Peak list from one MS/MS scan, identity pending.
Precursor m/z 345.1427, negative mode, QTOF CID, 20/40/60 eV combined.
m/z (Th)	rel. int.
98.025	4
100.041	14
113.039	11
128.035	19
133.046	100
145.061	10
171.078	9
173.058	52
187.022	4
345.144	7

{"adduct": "[M-H]-", "formula": "C16H21F3N2O3", "smiles": "C1(O)COCC1NC(=O)NC(C)C(C)c1ccccc1C(F)(F)F"}
